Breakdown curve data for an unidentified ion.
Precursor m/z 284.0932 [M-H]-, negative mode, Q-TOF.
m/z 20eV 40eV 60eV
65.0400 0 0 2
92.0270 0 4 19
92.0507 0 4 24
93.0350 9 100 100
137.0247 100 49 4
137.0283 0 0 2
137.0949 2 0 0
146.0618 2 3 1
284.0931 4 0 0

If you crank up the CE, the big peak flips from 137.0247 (C7H5O3-) to 93.0350 (C6H5O-).
Which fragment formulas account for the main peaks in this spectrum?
137.0247 C7H5O3-, 93.0350 C6H5O-, 92.0507 C6H6N-, 92.0270 C6H4O-
Q: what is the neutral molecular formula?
C16H15NO4
Structure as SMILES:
CC(OC(=O)c1cccc(O)c1)C(=O)Nc1ccccc1
